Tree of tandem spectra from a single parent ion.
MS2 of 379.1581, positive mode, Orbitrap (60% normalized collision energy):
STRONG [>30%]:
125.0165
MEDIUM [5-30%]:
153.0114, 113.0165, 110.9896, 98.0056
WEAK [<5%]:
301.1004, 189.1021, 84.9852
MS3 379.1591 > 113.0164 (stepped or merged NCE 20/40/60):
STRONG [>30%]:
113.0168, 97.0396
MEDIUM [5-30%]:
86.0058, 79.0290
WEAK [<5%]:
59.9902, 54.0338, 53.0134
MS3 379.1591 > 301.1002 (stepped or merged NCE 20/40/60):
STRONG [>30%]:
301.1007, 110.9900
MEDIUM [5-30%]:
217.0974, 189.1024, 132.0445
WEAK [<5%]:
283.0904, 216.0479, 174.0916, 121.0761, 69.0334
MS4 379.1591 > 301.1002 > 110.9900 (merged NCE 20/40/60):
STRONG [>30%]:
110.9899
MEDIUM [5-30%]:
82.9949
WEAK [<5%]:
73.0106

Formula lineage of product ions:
C21H23N4OS+ -(C17H18N2O)-> C4H5N2S+
adduct	[M+H]+
formula	C21H22N4OS
smiles	N#Cc1c2c(c3c(c1NC(=O)CSc1ncccn1)CCCC3)CCCC2
